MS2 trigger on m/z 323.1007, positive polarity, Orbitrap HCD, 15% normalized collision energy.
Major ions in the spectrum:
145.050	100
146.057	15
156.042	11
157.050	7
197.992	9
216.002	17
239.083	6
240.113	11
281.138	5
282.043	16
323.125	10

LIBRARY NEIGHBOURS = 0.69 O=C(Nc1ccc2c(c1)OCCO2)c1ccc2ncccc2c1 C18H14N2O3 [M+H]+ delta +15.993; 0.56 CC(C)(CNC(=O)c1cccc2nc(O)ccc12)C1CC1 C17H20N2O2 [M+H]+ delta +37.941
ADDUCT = [M+Na]+
FORMULA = C16H16N2O4
PRECURSOR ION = C16H16N2NaO4+
RDBE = 10
SMILES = COc1ccc(C=NOC(=O)Nc2ccccc2OC)cc1
